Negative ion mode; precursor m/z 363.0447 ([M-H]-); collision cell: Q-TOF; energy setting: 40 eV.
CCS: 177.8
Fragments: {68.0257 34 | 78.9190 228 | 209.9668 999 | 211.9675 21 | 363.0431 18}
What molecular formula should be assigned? C15H17BrN4O2. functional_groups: amide; benzene ring; aryl bromide. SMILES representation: c1(Br)ccc(-n2cncn2)c(NC(=O)COC2CCCC2)c1. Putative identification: N-[5-bromo-2-(1H-1,2,4-triazol-1-yl)phenyl]-2-(cyclopentyloxy)acetamide.
